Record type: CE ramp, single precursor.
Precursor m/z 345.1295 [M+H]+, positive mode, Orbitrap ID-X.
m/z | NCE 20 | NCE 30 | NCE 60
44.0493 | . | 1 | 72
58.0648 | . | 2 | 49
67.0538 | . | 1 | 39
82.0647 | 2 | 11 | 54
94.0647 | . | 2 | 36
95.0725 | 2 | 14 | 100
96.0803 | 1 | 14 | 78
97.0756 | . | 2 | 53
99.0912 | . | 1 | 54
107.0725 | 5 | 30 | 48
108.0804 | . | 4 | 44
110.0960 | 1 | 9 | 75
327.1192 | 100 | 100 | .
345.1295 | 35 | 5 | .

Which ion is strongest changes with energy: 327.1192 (C15H23N2O2S2+) at the low end, 95.0725 (C6H9N+) at the high end.
Question: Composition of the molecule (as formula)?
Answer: C15H24N2O3S2
Question: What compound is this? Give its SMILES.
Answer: CCc1ccc(S(=O)(=O)N2CCN(CC(O)C3CC3)CC2)s1
